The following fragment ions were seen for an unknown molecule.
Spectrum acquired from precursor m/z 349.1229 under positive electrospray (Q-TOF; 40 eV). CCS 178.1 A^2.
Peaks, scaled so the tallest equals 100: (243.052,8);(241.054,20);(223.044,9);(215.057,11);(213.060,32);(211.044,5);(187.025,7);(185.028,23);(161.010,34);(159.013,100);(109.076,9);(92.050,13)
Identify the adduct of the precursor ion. [M+H]+. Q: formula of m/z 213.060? C10H11ClFN2+. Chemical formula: C17H18ClFN4O. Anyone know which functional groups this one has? amide, aniline nitrogen, pyridine, piperidine, aryl fluoride, aryl chloride. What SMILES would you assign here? O=C(NCc1cccnc1)C1CCN(c2ncc(Cl)cc2F)CC1.
